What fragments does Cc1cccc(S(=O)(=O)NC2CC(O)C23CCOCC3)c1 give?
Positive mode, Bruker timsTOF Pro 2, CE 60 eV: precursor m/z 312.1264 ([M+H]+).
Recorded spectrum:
65.039:9[C5H5+] 67.055:2[C5H7+] 77.039:24[C6H5+] 79.054:9[C6H7+] 91.055:100[C7H7+] 93.071:5[C7H9+] 94.065:2[C6H8N+]
Ion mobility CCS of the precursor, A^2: 168.2
